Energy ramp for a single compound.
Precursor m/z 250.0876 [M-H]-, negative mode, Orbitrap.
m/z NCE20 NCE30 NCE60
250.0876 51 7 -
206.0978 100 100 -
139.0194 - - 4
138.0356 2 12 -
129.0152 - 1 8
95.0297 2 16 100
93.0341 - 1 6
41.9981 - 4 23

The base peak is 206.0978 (C12H13FNO-) when the collision energy is low and 95.0297 (C6H4F-) when it is high.
Annotate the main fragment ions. 206.0978 C12H13FNO-, 138.0356 C7H5FNO-, 95.0297 C6H4F-, 41.9981 CNO-. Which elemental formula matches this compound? C13H14FNO3. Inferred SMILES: O=C(O)C1CCCN(C(=O)c2ccc(F)cc2)C1.
